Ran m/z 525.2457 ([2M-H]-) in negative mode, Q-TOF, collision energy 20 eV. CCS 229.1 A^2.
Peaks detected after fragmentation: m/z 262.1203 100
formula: C13H17N3O3
fragments: 262.1203 C13H16N3O3-
